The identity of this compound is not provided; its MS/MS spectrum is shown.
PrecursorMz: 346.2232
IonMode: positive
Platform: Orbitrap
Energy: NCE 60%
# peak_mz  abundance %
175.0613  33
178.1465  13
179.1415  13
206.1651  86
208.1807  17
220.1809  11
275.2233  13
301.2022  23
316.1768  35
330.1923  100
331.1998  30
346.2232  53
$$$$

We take [M+H]+, so the intact neutral weighs 346.2232 - 1.0073 = 345.2159 Da.
10 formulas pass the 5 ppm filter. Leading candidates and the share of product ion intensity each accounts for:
C13H28ClN9 +0.9 ppm, 90%
C18H27N5O2 -1.6 ppm, 100%
C15H28FN5O3 -4.9 ppm, 91%
Preferred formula C18H27N5O2 -- -1.6 ppm, RDBE 8, strongest fragment support.
MS2 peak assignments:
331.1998 C17H25N5O2+, loss of a methyl radical (CH3)
330.1923 C17H24N5O2+, loss of CH4
316.1768 C16H22N5O2+, loss of C2H6
301.2022 C17H25N4O+, loss of formamide (or NH3 + CO) (CH3NO)
206.1651 C12H20N3+, loss of C6H8N2O2
Result: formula C18H27N5O2, SMILES CC(C)c1nc(N2CCCC3(C2)NC(=O)NC3=O)cc(C(C)(C)C)n1
